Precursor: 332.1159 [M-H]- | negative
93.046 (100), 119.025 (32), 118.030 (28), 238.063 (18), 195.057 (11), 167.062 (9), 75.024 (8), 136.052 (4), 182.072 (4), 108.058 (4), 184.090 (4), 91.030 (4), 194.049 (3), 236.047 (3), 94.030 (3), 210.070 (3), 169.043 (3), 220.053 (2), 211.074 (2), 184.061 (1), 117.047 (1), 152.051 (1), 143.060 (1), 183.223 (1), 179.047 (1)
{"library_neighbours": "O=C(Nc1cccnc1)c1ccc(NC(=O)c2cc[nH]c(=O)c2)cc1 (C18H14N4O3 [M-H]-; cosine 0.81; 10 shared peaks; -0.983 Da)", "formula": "C18H15N5O2", "precursor_ion": "C18H14N5O2-", "fragments": "119.025 C6H3N2O-, 118.030 C7H4NO-, 93.046 C5H5N2-", "smiles": "Cc1nccc(C(=O)Nc2cccc(C(=O)Nc3ccccn3)c2)n1", "instrument": "Bruker timsTOF Pro 2", "collision_energy": "60 eV", "ccs": "188.7"}
